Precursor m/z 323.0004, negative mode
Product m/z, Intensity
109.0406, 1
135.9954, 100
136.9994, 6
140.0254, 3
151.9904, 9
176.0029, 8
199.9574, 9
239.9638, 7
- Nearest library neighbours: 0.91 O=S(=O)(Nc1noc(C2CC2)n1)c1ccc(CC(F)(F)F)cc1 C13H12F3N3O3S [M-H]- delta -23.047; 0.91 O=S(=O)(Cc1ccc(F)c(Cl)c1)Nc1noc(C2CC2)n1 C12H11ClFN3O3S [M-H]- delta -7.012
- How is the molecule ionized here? [M-H]-
- Candidate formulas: C7H9ClF4N4O2S (+1.8 ppm), C12H9ClN4O3S (-2.2 ppm), C9H6F6O6 (+2.5 ppm), C15H10F2O2S2 (-4.2 ppm), C7H15Cl2N2O6P (+9.9 ppm); 109 CHNOPSFCl formulas within 10 ppm
- Deduce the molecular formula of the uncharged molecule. C12H9ClN4O3S
- Molecular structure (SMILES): N#Cc1ccc(S(=O)(=O)Nc2noc(C3CC3)n2)c(Cl)c1
- MS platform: Bruker timsTOF Pro 2
- Collision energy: 40 eV
- Collision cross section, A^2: 178.8
